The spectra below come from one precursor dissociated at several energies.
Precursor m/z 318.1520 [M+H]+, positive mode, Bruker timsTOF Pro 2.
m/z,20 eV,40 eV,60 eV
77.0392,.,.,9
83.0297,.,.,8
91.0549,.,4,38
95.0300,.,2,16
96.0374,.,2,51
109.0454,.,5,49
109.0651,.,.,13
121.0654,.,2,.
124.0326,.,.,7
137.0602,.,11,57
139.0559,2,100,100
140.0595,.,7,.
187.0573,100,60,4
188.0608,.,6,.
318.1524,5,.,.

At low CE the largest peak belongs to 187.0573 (C9H9F2O2+); by high CE, 139.0559 (C8H8FO+) is largest.
1. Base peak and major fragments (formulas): 187.0573 C9H9F2O2+; 139.0559 C8H8FO+; 137.0602 C8H9O2+; 109.0651 C7H9O+; 109.0454 C7H6F+
2. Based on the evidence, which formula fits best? C15H21F2NO4
3. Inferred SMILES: COc1ccc(CNCC2CCC(CO)O2)c(OC(F)F)c1
4. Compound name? [(2S,5R)-5-[({[2-(difluoromethoxy)-4-methoxyphenyl]methyl}amino)methyl]oxolan-2-yl]methanol
